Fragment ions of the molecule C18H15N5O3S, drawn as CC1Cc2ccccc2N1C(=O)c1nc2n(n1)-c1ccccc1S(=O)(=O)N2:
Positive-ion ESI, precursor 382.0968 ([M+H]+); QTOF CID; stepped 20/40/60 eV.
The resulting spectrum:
m/z | intensidade | atribuição
90.035 | 141 | C6H4N+
117.046 | 85 | 
118.066 | 94 | C8H8N+
132.057 | 100 | 
132.082 | 77 | C9H10N+
157.052 | 144 | C8H5N4+
160.077 | 239 | C10H10NO+
185.047 | 160 | C9H5N4O+
223.029 | 69 | 
249.009 | 321 | C9H5N4O3S+
382.098 | 1000 | C18H16N5O3S+
Collision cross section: 186.2
